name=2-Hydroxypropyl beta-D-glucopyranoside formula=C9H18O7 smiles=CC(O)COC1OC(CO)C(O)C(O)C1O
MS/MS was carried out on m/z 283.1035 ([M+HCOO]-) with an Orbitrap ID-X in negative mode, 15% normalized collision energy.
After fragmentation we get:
44.998 / 1000 [CHO2-]
237.097 / 217 [C9H17O7-]
283.102 / 91
161.045 / 24 [C6H9O5-]
